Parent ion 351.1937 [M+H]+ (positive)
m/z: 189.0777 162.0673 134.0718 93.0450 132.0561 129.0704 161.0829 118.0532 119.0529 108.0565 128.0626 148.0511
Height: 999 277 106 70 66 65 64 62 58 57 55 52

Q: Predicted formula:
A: C19H22N6O
Q: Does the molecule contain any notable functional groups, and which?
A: amide, secondary amine, benzene ring, pyrazole
Q: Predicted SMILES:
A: Cc1nn(C)c(-n2cccn2)c1C(=O)NCC1NCCc2ccccc21
Q: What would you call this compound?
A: 2',5'-dimethyl-N-[(1,2,3,4-tetrahydroisoquinolin-1-yl)methyl]-2'H-[1,3'-bipyrazole]-4'-carboxamide
Q: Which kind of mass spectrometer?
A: Bruker timsTOF Pro 2
Q: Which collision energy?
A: 60 eV
Q: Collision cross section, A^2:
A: 182.9
